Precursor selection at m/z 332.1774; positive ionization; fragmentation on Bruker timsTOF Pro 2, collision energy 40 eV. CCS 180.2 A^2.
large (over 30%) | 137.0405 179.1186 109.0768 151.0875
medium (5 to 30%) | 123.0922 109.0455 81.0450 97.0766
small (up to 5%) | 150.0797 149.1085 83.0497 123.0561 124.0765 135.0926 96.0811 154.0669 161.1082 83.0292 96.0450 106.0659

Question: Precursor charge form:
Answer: [M+H]+
Question: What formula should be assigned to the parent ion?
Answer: C18H23FN3O2+
Question: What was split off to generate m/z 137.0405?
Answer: C10H17N3O
Question: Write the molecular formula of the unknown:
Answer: C18H22FN3O2
Question: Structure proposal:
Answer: CCn1cc(C2OCCCC2NC(=O)c2cccc(C)c2F)cn1
